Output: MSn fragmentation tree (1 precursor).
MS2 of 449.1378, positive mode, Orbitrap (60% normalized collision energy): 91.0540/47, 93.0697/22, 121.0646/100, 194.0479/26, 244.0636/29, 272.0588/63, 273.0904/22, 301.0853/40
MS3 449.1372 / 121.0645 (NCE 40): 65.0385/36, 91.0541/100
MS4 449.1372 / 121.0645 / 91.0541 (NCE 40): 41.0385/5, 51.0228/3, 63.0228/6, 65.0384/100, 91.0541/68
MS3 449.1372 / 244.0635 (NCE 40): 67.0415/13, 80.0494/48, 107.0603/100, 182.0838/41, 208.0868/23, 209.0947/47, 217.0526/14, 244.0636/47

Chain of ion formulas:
C24H22ClN4O3+, minus C16H13ClN4O2 gives C8H9O+, minus CH2O gives C7H7+
C24H22ClN4O3+, minus C11H11NO3 gives C13H11ClN3+
1. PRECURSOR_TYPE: [M+H]+
2. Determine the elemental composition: C24H21ClN4O3
3. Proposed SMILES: COc1ccccc1CC(=O)N1CCc2c(nc3cc(-c4ccccc4Cl)[nH]n3c2=O)C1
